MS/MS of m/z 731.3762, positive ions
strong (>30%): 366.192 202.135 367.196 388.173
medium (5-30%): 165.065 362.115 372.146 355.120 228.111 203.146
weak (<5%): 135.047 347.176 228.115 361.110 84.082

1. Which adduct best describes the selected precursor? [2M+H]+
2. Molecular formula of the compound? C20H23N5O2
3. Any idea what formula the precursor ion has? C40H47N10O4+
4. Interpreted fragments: 366.192 C20H24N5O2+, 202.135 C12H16N3+, 165.065 C8H9N2O2+
5. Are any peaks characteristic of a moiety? 84.082 = tetrahydropyridinium (piperidine type)
6. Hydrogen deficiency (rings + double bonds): 12
7. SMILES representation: C1CCCc2c(NC(=O)N3CCC(n4ncc5ccccc54)CC3)noc21
8. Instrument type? Bruker timsTOF Pro 2
9. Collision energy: stepped 20/40/60 eV
10. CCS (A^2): 258.5
